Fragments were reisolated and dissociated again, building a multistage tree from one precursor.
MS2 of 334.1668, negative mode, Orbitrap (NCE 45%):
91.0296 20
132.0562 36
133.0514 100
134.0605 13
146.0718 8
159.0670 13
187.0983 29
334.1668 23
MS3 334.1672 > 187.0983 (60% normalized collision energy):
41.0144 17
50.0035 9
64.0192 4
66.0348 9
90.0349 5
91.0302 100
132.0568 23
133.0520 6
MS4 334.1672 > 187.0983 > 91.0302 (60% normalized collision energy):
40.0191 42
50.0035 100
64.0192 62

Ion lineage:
C19H20N5O- -(C9H9NO)-> C10H11N4-
Q: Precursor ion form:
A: [M-H]-
Q: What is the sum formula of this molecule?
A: C19H21N5O
Q: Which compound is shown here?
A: 1-(4-methylbenzoyl)-N-{pyrrolo[2,1-f][1,2,4]triazin-4-yl}piperidin-4-amine
Q: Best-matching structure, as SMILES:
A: Cc1ccc(C(=O)N2CCC(Nc3ncnn4cccc34)CC2)cc1
